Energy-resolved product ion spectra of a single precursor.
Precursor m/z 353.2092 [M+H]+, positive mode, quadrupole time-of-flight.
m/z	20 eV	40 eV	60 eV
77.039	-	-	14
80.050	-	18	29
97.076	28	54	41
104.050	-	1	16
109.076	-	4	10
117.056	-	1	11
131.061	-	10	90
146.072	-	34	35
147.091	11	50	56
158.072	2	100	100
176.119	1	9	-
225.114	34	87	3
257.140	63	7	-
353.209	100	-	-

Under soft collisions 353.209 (C19H25N6O+) leads; under hard collisions 158.072 (C9H8N3+) leads.
FRAGMENTS	257.140 C14H17N4O+, 225.114 C13H13N4+, 158.072 C9H8N3+, 147.091 C9H11N2+, 146.072 C8H8N3+, 131.061 C8H7N2+, 117.056 C8H7N+, 104.050 C7H6N+
FORMULA	C19H24N6O
SMILES	COC1CC(c2nc(C)c(C)[nH]2)N(Cc2ncnn2-c2ccccc2)C1
